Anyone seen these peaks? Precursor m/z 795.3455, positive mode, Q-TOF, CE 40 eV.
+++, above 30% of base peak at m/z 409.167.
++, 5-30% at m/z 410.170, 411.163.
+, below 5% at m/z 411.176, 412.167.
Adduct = [2M+Na]+
Formula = C20H26N4O2S
Precursor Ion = C40H52N8NaO4S2+
